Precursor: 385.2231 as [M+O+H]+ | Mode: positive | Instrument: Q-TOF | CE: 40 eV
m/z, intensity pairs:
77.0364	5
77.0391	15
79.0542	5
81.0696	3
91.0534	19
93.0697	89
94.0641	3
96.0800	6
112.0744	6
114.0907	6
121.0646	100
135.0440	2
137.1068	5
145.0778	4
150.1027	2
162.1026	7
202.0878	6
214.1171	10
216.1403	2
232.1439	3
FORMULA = C21H28N4O2
NAME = N-(1-{[4-(hydroxymethyl)phenyl]methyl}azepan-4-yl)-N-[(pyrimidin-5-yl)methyl]acetamide
SMILES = c1(CN2CCCC(N(Cc3cncnc3)C(C)=O)CC2)ccc(CO)cc1
